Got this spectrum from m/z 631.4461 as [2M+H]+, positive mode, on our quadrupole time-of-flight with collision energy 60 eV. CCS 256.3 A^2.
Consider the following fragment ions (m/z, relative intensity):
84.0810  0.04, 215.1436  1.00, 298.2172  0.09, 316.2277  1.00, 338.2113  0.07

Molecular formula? C20H29NO2. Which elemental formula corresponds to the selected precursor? C40H59N2O4+. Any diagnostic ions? 84.0810 = tetrahydropyridinium (piperidine type). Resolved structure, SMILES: CC1(C)CCC(C)(C)c2cc(C(=O)N3CCCC(O)C3)ccc21.
